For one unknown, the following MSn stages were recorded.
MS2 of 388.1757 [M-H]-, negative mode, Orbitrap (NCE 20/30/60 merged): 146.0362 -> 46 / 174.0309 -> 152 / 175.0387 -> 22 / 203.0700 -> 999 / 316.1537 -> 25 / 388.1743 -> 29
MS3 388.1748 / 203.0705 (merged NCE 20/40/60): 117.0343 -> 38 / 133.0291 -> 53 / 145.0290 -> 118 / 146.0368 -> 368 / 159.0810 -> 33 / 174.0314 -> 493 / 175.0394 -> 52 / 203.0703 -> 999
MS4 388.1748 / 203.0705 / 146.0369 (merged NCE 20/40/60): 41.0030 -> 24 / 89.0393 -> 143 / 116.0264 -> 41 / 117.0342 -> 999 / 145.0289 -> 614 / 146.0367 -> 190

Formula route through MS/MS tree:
C21H26NO6-, minus C9H15NO3 gives C12H11O3-, minus C3H5O gives C9H6O2-
FORMULA: C21H27NO6
CLASS: Carboxylic acids and derivatives
SMILES: CCCc1cc(=O)oc2cc(OC(C)C(=O)NC(CC(C)C)C(=O)O)ccc12
